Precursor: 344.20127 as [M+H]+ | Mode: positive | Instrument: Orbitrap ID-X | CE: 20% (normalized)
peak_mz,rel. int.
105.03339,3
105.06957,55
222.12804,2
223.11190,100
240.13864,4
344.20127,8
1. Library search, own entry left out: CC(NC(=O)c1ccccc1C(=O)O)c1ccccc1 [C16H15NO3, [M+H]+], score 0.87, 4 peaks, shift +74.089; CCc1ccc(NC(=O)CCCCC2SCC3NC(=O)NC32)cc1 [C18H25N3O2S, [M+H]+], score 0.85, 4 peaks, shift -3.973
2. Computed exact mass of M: 343.1936
3. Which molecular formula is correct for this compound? C24H25NO
4. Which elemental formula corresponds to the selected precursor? C24H26NO+
5. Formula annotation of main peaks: 240.13864 C16H18NO+; 223.11190 C16H15O+; 105.06957 C8H9+
6. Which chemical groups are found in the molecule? alcohol, tertiary amine, benzene ring
7. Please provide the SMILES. CC(c1ccccc1)N1CCC1C(O)(c1ccccc1)c1ccccc1
